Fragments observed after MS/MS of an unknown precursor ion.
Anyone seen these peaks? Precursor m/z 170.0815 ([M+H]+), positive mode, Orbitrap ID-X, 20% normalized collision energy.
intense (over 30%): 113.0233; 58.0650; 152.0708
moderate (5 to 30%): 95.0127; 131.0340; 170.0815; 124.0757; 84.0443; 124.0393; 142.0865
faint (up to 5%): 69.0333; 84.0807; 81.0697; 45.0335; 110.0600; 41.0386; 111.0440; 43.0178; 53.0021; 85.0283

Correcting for [M+H]+, the parent compound comes out at 170.0815 - 1.0073 = 169.0742 Da.
The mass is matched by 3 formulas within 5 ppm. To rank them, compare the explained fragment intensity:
C8H11NO3 +2.0 ppm, 94%
C6H13F2NS +3.2 ppm, 61%
C5H12FNO4 -4.8 ppm, 29%
m/z 152.0708 cannot arise from C6H13F2NS, but from C8H11NO3 it is readily C8H10NO2+.
C8H11NO3 explains the most fragment signal, so it is taken as the formula (+2.0 ppm, 4 rings plus double bonds).
Explaining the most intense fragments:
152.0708 C8H10NO2+, loss of water (H2O)
124.0757 C7H10NO+, loss of formic acid (or H2O + CO) (CH2O2)
113.0233 C5H5O3+, loss of C3H7N
95.0127 C5H3O2+, loss of C3H9NO
58.0650 C3H8N+, loss of C5H4O3
Annotated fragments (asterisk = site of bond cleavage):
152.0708 *C(=O)C1(C(=O)NC2CC2)CC1
124.0757 *C1(C(=O)NC2CC2)CC1
113.0233 *C(=O)C1(C(=O)O)CC1
95.0127 *C(=O)C1(C(*)=O)CC1
The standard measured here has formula C8H11NO3 and structure O=C(O)C1(C(=O)NC2CC2)CC1.
